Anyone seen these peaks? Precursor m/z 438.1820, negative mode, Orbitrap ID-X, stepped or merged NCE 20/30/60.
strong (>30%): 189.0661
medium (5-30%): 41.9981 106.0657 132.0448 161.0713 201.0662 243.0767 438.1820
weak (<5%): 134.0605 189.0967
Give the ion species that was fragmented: [M-H]-. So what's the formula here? C27H25N3O3. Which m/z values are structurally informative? 41.9981 = cyanate. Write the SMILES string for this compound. Cc1cccc(N2C(=O)NC(CCC(=O)N3Cc4ccccc4-c4ccccc4C3)C2=O)c1.
